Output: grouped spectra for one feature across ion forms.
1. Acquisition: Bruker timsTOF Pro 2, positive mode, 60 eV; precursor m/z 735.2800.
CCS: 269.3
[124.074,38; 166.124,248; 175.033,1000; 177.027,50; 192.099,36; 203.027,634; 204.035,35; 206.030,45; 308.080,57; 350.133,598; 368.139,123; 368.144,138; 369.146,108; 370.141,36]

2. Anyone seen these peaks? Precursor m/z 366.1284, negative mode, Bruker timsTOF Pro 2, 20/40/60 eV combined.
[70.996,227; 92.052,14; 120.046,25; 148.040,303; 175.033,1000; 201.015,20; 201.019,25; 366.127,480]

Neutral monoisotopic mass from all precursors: 367.1364 from 735.2800 as [2M+H]+, 367.1357 from 366.1284 as [M-H]-.
1. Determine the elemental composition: C20H21N3O2S
2. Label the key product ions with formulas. from the [M-H]- precursor, 175.033 C9H7N2S-; 148.040 C8H6NO2-
3. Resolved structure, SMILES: CCCOc1ccc(NC(=O)Cc2csc(-c3cccnc3)n2)c(C)c1
